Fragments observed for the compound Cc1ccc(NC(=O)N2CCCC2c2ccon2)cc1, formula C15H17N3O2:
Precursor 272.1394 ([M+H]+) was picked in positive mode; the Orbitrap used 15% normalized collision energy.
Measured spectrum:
[139.087] 100.0 <C7H11N2O+>
[165.066] 40.1 <C8H9N2O2+>
[70.065] 10.8 <C4H8N+>
[272.140] 4.7 <C15H18N3O2+>
